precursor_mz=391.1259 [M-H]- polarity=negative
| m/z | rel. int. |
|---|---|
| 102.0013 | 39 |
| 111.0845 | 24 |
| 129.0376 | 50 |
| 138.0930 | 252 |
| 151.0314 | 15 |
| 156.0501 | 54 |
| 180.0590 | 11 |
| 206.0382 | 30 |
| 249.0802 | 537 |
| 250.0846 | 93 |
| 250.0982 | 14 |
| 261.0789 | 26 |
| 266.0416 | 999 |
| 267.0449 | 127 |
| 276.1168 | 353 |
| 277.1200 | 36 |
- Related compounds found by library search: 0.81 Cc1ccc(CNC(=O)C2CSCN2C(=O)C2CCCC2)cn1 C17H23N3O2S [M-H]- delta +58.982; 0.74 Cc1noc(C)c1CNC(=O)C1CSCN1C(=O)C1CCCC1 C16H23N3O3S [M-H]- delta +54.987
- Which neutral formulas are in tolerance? C20H25ClN2O2S (+1.7 ppm), C10H25FN6O5S2 (+5.1 ppm), C21H23F2O3P (-5.4 ppm); 149 CHNOPSFCl formulas within 10 ppm
- Give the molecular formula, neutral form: C20H25ClN2O2S
- Any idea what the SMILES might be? c1(C2(CNC(=O)C3CSCN3C(=O)C3CCCC3)CC2)ccc(Cl)cc1
- Which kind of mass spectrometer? Bruker timsTOF Pro 2
- Collision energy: 40 eV
- CCS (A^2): 194.3
